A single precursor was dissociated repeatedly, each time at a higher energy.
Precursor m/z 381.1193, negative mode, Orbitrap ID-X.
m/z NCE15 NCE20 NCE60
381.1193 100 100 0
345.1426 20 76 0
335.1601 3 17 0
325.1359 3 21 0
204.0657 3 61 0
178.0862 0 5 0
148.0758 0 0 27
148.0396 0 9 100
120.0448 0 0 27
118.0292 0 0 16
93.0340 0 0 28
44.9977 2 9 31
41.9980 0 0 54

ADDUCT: [M+Cl]-
FORMULA: C16H21F3N2O3
SMILES: CC(C)C(NC(=O)NC1c2ccccc2OCC1CO)C(F)(F)F
